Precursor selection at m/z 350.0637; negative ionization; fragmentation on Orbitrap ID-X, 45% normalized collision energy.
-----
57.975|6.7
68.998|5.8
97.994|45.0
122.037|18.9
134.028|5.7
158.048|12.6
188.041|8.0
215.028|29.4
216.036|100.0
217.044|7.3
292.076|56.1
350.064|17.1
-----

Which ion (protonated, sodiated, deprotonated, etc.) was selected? [M-H]-
Neutral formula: C15H17N3O3S2
Precursor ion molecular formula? C15H16N3O3S2-
Does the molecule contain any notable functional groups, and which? amide; sulfonamide; benzene ring; pyrrolidine; thiazole
2D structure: Cc1ccc(C(=O)Nc2nccs2)cc1S(=O)(=O)N1CCCC1
